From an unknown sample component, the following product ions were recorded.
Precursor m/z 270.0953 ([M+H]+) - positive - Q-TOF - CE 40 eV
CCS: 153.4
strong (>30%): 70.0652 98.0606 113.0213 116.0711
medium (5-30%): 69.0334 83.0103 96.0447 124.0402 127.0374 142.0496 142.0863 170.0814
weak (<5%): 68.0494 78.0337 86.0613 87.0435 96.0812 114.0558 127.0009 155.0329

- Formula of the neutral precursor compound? C10H14F3NO4
- SMILES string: O=C(O)C1CCN(C(=O)CCOCC(F)(F)F)C1
